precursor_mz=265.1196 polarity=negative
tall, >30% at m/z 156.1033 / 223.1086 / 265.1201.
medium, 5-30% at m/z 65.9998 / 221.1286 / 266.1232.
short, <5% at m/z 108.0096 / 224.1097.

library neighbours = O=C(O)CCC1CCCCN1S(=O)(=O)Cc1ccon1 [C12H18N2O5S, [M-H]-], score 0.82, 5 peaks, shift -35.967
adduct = [M-H]-
neutral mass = 266.1267
formula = C13H18N2O4
fragments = 223.1086 C11H15N2O3-, 221.1286 C12H17N2O2-, 156.1033 C8H14NO2-, 65.9998 C3NO-
smiles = Cc1ocnc1C(=O)N1CCCC(CCC(=O)O)C1
name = 3-[1-(5-methyl-1,3-oxazole-4-carbonyl)piperidin-3-yl]propanoic acid
instrument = Bruker timsTOF Pro 2
collision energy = 20/40/60 eV combined
ccs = 161.8
